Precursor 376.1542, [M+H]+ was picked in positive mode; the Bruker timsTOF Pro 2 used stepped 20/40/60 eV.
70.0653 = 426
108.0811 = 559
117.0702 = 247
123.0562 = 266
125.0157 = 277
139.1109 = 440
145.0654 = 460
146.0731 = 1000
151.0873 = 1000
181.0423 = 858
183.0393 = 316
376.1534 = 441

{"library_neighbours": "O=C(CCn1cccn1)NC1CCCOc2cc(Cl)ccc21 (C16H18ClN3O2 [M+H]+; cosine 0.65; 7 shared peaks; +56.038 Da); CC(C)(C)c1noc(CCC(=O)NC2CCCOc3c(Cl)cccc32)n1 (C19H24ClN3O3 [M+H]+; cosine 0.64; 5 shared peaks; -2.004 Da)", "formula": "C18H22ClN5O2", "precursor_ion": "C18H23ClN5O2+", "diagnostic_ions": "125.0157 = chlorobenzyl; 70.0653 = pyrrolinium (proline/pyrrolidine immonium)", "smiles": "Cc1c(C(=O)NC2CCCOc3c(Cl)cccc32)nnn1C1CCNC1"}
